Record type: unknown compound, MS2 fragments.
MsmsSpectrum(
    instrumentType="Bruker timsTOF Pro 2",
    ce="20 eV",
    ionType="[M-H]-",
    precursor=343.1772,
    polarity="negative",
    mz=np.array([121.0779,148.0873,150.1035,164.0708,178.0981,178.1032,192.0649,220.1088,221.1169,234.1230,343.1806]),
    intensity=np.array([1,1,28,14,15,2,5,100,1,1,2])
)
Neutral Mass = 344.1848
Fragments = 220.1088 C11H14N3O2-; 178.0981 C9H12N3O-; 150.1035 C8H12N3-
Formula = C18H24N4O3
Rdbe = 9
Smiles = c1(C)ccn(CC(C)(O)C(=O)N2CCC(c3c[nH]cn3)CC2)c(=O)c1
